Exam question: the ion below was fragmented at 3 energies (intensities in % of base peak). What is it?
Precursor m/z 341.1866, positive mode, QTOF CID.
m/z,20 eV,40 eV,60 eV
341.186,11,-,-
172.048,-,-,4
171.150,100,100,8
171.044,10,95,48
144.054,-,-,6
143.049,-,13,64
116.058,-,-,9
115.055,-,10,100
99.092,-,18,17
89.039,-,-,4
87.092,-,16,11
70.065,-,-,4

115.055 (C9H7+) becomes the base peak at high energy, while 171.150 (C9H19N2O+) holds that role at low energy.
What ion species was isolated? [M+H]+. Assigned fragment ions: 171.150 C9H19N2O+, 171.044 C11H7O2+, 143.049 C10H7O+, 115.055 C9H7+, 99.092 C5H11N2+, 87.092 C4H11N2+. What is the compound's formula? C20H24N2O3. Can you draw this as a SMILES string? c1cc2ccccc2c(O)c1C(=O)N1CCN(C2CCOCC2)CC1. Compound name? 2-[4-(oxan-4-yl)piperazine-1-carbonyl]naphthalen-1-ol.
